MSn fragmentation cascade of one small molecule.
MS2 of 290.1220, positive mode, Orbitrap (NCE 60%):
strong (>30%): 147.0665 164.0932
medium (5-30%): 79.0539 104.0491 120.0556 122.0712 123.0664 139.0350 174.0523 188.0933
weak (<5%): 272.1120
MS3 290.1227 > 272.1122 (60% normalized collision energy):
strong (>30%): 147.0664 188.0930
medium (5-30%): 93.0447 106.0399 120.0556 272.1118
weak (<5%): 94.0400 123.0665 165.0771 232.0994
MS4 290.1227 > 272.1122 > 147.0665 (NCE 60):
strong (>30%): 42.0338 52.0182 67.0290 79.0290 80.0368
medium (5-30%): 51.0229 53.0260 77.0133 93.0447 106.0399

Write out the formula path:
C11H15F3N5O+ -(H2O)-> C11H13F3N5+ -(C4H6F3N)-> C7H7N4+
1. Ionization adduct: [M+H]+
2. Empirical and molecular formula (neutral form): C11H14F3N5O
3. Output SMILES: Cc1nc(NC(CO)CC(F)(F)F)c2cnn(C)c2n1
